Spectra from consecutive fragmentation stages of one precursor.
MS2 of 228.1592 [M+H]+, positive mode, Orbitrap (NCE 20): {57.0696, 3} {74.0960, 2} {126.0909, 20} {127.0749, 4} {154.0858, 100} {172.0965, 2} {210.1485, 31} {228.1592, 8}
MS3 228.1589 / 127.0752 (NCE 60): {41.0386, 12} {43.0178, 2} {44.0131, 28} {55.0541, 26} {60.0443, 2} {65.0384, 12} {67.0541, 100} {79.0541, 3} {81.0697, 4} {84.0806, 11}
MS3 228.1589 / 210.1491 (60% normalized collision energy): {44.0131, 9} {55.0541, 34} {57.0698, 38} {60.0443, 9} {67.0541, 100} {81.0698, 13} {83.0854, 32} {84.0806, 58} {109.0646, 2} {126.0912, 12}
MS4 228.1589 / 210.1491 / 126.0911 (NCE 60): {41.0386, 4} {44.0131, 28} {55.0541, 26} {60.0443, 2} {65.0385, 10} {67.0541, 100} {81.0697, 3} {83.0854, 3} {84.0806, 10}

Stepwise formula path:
C12H22NO3+, minus C5H11NO gives C7H11O2+
C12H22NO3+, minus H2O gives C12H20NO2+, minus C5H8O gives C7H12NO+
Formula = C12H21NO3
Smiles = CC(C)(C)NC(=O)CC1(C(=O)O)CCCC1
